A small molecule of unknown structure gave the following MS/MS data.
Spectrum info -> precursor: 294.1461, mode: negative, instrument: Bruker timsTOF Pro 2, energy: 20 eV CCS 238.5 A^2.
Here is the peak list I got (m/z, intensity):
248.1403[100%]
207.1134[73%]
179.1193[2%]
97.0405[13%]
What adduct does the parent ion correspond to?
[M+HCOO]-
Elemental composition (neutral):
C13H19N3O2
Elucidated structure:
o1cc(NC(=O)NC2CC23CCCCC3)c(C)n1
